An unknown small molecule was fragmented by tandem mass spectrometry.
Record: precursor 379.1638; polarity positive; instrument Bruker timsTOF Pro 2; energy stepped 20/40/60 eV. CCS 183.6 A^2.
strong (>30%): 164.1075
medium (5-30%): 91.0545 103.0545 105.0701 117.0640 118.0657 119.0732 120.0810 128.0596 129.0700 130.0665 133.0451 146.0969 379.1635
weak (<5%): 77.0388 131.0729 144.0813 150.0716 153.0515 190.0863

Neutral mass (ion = [M+H]+): 379.1638 - 1.0073 = 378.1565 Da.
Elemental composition C20H21F3N2O2 (+2.7 ppm, RDBE 10), picked from 102 formulas within 10 ppm.
Main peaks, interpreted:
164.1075 C10H14NO+, loss of C10H8F3NO
146.0969 C10H12N+, loss of C10H10F3NO2
120.0810 C8H10N+, loss of C12H12F3NO2
119.0732 C8H9N+, loss of C12H13F3NO2
117.0640 C4H9N2O2+, loss of C16H13F3
105.0701 C8H9+, loss of C12H13F3N2O2
91.0545 C7H7+, loss of C13H15F3N2O2; benzyl/tropylium
The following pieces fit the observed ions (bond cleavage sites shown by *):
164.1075 *N1CCOC(c2ccccc2)C1
120.0810 *NCCc1ccccc1*
119.0732 *NCCc1ccccc1*
Formula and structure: C20H21F3N2O2; O=C(NCCc1ccccc1C(F)(F)F)N1CCOC(c2ccccc2)C1
